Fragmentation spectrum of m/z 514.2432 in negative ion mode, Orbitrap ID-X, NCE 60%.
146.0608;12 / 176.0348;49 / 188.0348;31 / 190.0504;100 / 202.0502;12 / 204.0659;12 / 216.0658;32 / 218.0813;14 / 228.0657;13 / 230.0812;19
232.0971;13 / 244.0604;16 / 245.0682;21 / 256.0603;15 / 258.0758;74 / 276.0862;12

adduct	[M-H]-
neutral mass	515.2519
candidate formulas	C21H42FN3O6S2 (+1.1 ppm), C28H37NO8 (-2.8 ppm), C22H43FNO7PS (+4.4 ppm); 104 CHNOPSFCl formulas within 5 ppm
formula	C28H37NO8
precursor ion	C28H36NO8-
class	Carboxylic acids and derivatives / Amino acids, peptides, and analogues
smiles	CC(C)=CCCC(C)=CCCC1(C)Oc2c(c(O)cc3c2CN(C(CCC(=O)O)C(=O)O)C3=O)CC1O
